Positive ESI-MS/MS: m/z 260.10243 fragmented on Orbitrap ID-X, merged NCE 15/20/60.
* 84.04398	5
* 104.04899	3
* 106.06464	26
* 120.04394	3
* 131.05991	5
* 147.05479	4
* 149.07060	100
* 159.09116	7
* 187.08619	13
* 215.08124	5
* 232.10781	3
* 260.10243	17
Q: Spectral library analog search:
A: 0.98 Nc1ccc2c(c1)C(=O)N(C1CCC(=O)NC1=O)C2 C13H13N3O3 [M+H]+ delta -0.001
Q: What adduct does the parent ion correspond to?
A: [M+H]+
Q: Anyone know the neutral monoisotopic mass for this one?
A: 259.0957
Q: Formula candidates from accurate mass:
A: C8H14ClN7O (+1.2 ppm), C11H15F2N3S (-1.2 ppm), C13H13N3O3 (-2.1 ppm), C13H16ClF2N (+4.7 ppm); 8 CHNOPSFCl formulas within 5 ppm
Q: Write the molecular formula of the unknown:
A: C13H13N3O3
Q: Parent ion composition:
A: C13H14N3O3+
Q: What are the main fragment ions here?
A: 215.08124 C12H11N2O2+; 187.08619 C11H11N2O+; 159.09116 C10H11N2+; 149.07060 C8H9N2O+; 147.05479 C8H7N2O+; 131.05991 C8H7N2+; 106.06464 C7H8N+; 84.04398 C4H6NO+
Q: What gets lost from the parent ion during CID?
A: CH3NO (formamide (or NH3 + CO)) to 215.08124
Q: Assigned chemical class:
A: Isoindoles and derivatives / Isoindolines
Q: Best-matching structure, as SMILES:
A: Nc1cccc2c1CN(C1CCC(=O)NC1=O)C2=O
Q: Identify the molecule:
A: Lenalidomide
